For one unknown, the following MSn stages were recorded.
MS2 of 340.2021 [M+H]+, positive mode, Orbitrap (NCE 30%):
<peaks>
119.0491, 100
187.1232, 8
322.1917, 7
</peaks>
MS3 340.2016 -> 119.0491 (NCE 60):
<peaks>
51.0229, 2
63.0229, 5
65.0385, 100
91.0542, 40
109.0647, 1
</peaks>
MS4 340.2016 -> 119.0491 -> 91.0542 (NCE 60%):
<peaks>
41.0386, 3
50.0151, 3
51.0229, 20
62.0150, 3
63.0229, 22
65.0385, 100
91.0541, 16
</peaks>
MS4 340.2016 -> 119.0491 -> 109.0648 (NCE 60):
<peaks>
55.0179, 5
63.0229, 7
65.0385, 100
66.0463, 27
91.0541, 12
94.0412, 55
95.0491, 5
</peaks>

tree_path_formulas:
C20H26N3O2+ -(C12H19N3O)-> C8H7O+ -(CO)-> C7H7+
Neutral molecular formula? C20H25N3O2. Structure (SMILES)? Cc1ccc(C(=O)NCCCCCC(=O)Nc2ccccc2N)cc1.
